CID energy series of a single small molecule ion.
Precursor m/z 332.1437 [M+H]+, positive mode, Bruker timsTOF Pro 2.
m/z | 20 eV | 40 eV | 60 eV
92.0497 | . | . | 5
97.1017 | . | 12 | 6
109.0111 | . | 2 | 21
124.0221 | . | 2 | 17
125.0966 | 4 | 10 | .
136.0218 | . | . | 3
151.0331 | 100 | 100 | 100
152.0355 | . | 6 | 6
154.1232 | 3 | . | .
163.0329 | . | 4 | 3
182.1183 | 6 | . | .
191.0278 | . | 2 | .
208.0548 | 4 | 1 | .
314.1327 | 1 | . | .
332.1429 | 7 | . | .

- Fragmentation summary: 151.0331 C7H7N2S+, 97.1017 C7H13+
- Top-ranked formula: C17H21N3O2S
- Give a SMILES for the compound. O=C(CC1CCCCC1)NCC(=O)Nc1nc2ccccc2s1
